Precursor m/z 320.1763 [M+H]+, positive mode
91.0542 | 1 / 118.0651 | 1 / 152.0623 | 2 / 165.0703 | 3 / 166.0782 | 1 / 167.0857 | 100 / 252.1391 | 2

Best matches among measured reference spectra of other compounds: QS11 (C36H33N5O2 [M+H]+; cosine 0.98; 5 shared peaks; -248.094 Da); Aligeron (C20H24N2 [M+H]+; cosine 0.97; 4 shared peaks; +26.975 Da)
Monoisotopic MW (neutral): 319.1685
Candidate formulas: C20H21N3O (+1.8 ppm), C17H22FN3O2 (-1.8 ppm), C18H26NO2P (-3.4 ppm), C10H22FN9S (-4.0 ppm), C19H26ClNO (-4.0 ppm); 13 CHNOPSFCl formulas within 5 ppm
Chemical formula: C20H21N3O
In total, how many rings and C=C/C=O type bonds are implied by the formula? 12
Putative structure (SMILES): c1nccn1CCCNC(=O)C(c1ccccc1)c1ccccc1
Instrument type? Orbitrap ID-X
CE: NCE 60%
